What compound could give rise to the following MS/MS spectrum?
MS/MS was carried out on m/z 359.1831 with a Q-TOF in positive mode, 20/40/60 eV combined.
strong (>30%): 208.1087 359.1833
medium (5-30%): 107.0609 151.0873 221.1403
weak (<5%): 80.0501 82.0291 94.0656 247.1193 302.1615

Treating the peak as [M+H]+ leaves a neutral of 359.1831 - 1.0073 = 358.1758 Da.
Mass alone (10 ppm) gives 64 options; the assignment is C17H22N6O3, error +1.4 ppm, RDBE 10.
Interpreting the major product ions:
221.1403 C11H17N4O+, loss of C6H6N2O2
208.1087 C10H14N3O2+, loss of C7H9N3O
151.0873 C8H11N2O+, loss of C9H12N4O2
107.0609 C6H7N2+, loss of C11H16N4O3
94.0656 C6H8N+, loss of C11H15N5O3
82.0291 C4H4NO+, loss of C13H19N5O2
Our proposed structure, n1cccn1C1(C(=O)NC2CCN(c3cc(=O)n(C)c(=O)n3C)C2)CC1, matches the formula C17H22N6O3.
